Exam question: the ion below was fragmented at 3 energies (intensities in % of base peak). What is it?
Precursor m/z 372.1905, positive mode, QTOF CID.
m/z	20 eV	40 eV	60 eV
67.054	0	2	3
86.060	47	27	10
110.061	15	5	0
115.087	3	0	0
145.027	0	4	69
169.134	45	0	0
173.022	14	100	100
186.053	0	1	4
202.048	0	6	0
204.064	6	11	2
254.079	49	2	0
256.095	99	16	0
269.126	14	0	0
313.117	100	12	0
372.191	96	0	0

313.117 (C15H16F3N2O2+) dominates at low energy and 173.022 (C8H4F3O+) at high energy.
adduct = [M+H]+
fragments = 313.117 C15H16F3N2O2+; 269.126 C14H16F3N2+; 256.095 C13H13F3NO+; 254.079 C13H11F3NO+; 204.064 C9H9F3NO+; 173.022 C8H4F3O+; 169.134 C9H17N2O+; 145.027 C7H4F3+
formula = C18H24F3N3O2
smiles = CCN(C)C(=O)N1CCC(N(C)C(=O)c2ccc(C(F)(F)F)cc2)CC1
